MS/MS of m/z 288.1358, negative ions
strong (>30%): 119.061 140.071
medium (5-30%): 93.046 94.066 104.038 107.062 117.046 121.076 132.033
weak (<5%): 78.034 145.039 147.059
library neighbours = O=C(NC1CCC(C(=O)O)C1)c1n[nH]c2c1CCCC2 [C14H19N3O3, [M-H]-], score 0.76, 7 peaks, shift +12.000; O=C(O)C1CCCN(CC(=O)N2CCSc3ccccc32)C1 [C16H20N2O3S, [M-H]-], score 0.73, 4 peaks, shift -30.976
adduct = [M-H]-
candidate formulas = C15H19N3O3 (+1.5 ppm), C10H19F4N3O2 (+6.0 ppm), C13H16FN7 (-7.1 ppm), C15H19F4N (-7.9 ppm); 19 CHNOPSFCl formulas within 10 ppm
formula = C15H19N3O3
rdbe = 8
smiles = Cc1nccc(CCC(=O)NC2CC(C(=O)O)C3CC23)n1
instrument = Bruker timsTOF Pro 2
collision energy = 60 eV
ccs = 245.0
